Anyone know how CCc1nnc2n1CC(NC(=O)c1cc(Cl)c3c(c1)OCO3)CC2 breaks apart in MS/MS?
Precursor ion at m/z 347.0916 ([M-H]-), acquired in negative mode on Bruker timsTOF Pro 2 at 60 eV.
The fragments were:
tall (over 30%): 89.004 [C6HO-] 124.980 [C6H2ClO-]. medium (5 to 30%): 109.064 148.087 [C8H10N3-]. short (up to 5%): 65.998 93.048 95.050 [C6H7O-] 110.072 [C5H8N3-].
CCS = 187.6
